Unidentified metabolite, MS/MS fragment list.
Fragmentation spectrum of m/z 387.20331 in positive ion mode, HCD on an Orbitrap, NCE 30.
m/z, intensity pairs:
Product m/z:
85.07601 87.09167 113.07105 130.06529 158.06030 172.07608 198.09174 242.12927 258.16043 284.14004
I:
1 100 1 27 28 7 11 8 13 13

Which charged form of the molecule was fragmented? [M+H]+
exact_mass_neutral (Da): 386.1954
Q: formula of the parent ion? C20H27N4O4+
Q: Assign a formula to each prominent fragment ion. 284.14004 C16H18N3O2+, 258.16043 C15H20N3O+, 198.09174 C13H12NO+, 130.06529 C9H8N+, 87.09167 C4H11N2+
Which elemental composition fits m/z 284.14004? C16H18N3O2+
Interpret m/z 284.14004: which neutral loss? C4H9NO2
Characteristic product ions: 130.06529 = indolylmethyl (quinolinium)
Give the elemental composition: C20H26N4O4
rdbe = 10
Key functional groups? ester, amide, methoxy, urea, benzene ring, indole, piperazine
Structure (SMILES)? COC(=O)C(C)NC(=O)N1CCN(C(=O)CCc2c[nH]c3ccccc23)CC1
